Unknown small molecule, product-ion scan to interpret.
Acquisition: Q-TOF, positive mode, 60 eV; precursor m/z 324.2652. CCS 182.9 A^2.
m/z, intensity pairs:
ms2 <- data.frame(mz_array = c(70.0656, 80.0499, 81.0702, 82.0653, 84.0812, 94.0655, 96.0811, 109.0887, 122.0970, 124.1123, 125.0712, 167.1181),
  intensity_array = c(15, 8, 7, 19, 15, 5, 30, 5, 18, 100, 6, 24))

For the [M+H]+ case the neutral comes to 324.2652 - 1.0073 = 323.2579 Da.
10 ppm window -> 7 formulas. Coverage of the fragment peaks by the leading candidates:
C11H33N9S -0.1 ppm, 12%
C18H33N3O2 +2.0 ppm, 100%
C11H30FN9O +6.8 ppm, 14%
C13H31F2N7 -9.2 ppm, 14%
C16H32F3N3 +9.6 ppm, 12%
Going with C18H33N3O2 here - most fragments fit it, +2.0 ppm off, RDBE 4.
Consistent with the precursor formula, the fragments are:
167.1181 C9H15N2O+, loss of C9H19NO
124.1123 C8H14N+, loss of C10H20N2O2
122.0970 C8H12N+, loss of C10H22N2O2
96.0811 C6H10N+, loss of C12H24N2O2
84.0812 C5H10N+, loss of C13H24N2O2; tetrahydropyridinium (piperidine type)
82.0653 C5H8N+, loss of C13H26N2O2
70.0656 C4H8N+, loss of C14H26N2O2
So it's O=C(NCCOC1CCCCCC1)NC1CCN(C2CC2)CC1, which fits C18H33N3O2.
